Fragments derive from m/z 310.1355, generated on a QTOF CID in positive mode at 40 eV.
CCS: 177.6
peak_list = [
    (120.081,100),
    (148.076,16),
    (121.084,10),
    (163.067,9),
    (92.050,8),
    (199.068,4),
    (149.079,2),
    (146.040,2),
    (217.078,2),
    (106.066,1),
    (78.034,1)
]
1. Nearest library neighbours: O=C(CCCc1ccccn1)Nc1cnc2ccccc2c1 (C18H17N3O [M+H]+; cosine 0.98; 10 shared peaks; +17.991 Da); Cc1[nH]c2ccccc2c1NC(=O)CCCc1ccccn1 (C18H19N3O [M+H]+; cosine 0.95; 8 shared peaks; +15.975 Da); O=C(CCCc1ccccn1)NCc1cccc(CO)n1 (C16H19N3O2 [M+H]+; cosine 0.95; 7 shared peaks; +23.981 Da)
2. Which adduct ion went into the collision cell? [M+H]+
3. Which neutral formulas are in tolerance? C18H16FN3O (+1.6 ppm), C12H18F3N3O3 (-5.8 ppm), C9H19F4N3O4 (-9.5 ppm); 33 CHNOPSFCl formulas within 10 ppm
4. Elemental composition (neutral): C18H16FN3O
5. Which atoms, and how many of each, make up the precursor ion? C18H17FN3O+
6. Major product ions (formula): 199.068 C12H8FN2+; 163.067 C9H8FN2+; 148.076 C9H10NO+; 120.081 C8H10N+; 92.050 C6H6N+
7. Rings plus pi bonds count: 12
8. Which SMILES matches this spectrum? c1cccnc1CCCC(=O)Nc1cnc2c(F)cccc2c1
